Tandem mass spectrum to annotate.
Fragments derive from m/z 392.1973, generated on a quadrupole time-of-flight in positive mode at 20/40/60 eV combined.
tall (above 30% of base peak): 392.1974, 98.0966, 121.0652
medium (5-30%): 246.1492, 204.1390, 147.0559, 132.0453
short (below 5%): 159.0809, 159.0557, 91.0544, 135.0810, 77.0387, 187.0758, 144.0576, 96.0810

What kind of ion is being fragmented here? [M+H]+
Identify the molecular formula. C23H25N3O3
Structural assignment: COc1ccc(C2CCCCCN2C(=O)Cn2ncc(=O)c3ccccc32)cc1
